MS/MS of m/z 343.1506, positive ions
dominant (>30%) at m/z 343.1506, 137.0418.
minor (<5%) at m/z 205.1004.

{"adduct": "[M+H]+", "neutral_mass": "342.1436", "formula": "C16H26N2O2S2", "fragments": "137.0418 C8H9S+", "smiles": "CCS(=O)(=O)NCC1CCN(Cc2ccccc2SC)CC1", "instrument": "Orbitrap ID-X", "collision_energy": "NCE 20"}
